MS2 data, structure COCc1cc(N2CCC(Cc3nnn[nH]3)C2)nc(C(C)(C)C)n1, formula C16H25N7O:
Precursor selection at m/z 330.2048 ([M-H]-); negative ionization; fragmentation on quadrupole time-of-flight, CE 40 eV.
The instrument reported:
W [0-5%]: 136.0511 [C6H6N3O-]; 163.1112
M [5-30%]: 164.1185 [C9H14N3-]; 193.1355 [C11H17N2O-]; 220.1459 [C12H18N3O-]; 246.1606 [C14H20N3O-]; 302.2002; 330.2050 [C16H24N7O-]
S [30-100%]: 194.1302 [C10H16N3O-]
